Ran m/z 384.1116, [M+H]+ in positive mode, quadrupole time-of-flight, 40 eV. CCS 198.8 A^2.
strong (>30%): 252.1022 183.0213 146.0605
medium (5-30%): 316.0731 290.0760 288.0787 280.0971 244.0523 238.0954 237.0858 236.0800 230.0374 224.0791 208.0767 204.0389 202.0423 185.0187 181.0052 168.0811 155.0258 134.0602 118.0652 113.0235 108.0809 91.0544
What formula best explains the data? C20H18ClN3O3. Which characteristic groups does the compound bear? amide; benzene ring; imidazole; aryl chloride. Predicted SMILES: O=C(Cc1cc(Cl)c2c(c1)OCCO2)Nc1cccc(Cn2ccnc2)c1.
